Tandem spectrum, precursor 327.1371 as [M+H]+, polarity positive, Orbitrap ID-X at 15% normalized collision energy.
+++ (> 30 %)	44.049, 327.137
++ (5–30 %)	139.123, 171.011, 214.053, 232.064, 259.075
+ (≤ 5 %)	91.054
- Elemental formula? C15H22N2O4S
- Putative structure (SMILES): COc1ccc(S(=O)(=O)N(C)CC(=O)NC2CCCC2)cc1
